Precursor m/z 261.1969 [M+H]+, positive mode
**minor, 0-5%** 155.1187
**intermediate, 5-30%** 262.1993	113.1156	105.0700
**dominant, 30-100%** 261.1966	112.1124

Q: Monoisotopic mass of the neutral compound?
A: 260.1889
Q: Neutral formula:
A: C16H24N2O
Q: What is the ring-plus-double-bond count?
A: 6
Q: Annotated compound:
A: N-[(4-methylphenyl)methyl]-2-(3-methylpiperidin-1-yl)acetamide
Q: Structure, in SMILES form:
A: Cc1ccc(CNC(=O)CN2CCCC(C)C2)cc1
Q: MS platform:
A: Bruker timsTOF Pro 2
Q: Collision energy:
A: 20 eV
Q: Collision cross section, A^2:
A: 169.7
